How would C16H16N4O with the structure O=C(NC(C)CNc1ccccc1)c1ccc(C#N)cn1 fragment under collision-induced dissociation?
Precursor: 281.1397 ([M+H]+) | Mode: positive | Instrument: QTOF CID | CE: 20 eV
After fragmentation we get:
130.0405 11
134.0970 3
170.0717 2
188.0827 100
263.1295 9
281.1408 4
CCS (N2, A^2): 171.5
